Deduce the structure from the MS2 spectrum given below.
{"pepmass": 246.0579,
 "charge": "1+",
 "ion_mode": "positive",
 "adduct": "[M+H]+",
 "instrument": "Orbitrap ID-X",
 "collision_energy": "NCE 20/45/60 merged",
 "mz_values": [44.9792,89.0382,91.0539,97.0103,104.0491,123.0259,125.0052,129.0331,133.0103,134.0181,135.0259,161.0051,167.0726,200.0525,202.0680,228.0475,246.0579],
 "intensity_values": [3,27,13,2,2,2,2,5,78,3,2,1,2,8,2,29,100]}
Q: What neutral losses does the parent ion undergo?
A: H2O (water) to 228.0475, CH2O2 (formic acid (or H2O + CO)) to 200.0525
Q: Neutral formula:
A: C13H11NO2S
Q: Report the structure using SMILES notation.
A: O=C(O)c1sc(C2CC2)nc1-c1ccccc1
